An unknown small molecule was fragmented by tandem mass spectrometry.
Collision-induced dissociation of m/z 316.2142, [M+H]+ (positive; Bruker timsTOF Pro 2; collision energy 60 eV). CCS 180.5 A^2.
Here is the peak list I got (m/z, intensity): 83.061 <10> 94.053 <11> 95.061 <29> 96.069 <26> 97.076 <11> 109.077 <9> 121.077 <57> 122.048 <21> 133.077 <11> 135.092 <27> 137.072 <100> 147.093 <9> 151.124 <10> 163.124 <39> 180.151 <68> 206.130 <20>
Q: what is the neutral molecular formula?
C17H25N5O
Substance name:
3-[(1-methyl-1H-imidazol-2-yl)methyl]-1-[5-(propan-2-yl)-1H-pyrazole-3-carbonyl]piperidine
Deduced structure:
CC(C)c1cc(C(=O)N2CCCC(Cc3nccn3C)C2)n[nH]1
